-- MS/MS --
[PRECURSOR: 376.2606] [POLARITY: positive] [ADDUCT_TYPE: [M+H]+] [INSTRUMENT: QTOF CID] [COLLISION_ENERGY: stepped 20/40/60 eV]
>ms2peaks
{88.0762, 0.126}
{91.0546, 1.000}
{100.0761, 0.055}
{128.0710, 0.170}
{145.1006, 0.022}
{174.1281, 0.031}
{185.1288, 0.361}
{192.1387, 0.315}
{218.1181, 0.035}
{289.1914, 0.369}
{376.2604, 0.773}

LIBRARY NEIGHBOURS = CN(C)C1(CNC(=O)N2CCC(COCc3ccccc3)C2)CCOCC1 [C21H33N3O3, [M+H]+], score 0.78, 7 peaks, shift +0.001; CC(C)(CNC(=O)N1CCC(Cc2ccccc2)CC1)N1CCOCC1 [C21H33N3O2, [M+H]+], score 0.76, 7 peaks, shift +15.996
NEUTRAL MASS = 375.2522
FORMULA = C21H33N3O3
FRAGMENTS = 289.1914 C17H25N2O2+, 218.1181 C13H16NO2+, 192.1387 C12H18NO+, 185.1288 C9H17N2O2+, 128.0710 C6H10NO2+, 100.0761 C5H10NO+, 91.0546 C7H7+, 88.0762 C4H10NO+
NEUTRAL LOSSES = C4H9NO (morpholine) to 289.1914
GROUPS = tertiary amine; urea; benzene ring; morpholine; pyrrolidine
SMILES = c1(COCC2CCN(C(=O)NCC(C)(C)N3CCOCC3)C2)ccccc1
